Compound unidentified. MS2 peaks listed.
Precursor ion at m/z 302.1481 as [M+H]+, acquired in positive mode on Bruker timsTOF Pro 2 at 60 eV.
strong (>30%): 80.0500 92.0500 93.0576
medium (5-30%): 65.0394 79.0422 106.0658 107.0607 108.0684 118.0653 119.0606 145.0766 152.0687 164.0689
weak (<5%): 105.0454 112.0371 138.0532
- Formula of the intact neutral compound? C14H18F3N3O
- Functional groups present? amide, tertiary amine, pyridine, piperidine, trifluoromethyl
- Structural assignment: CC(=O)NC1CCC(C(F)(F)F)N(Cc2ccncc2)C1
